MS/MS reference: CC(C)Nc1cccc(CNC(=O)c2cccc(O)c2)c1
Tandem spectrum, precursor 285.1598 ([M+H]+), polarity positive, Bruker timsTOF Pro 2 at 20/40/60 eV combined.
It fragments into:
minor, ≤ 5 %: 93.0341,94.0654,120.0812,132.0817
intermediate, 5–30 %: 77.0389,79.0547,121.0289,133.0894,148.1128,285.1606
dominant, > 30 %: 106.0658,243.1135
Collision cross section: 176.6
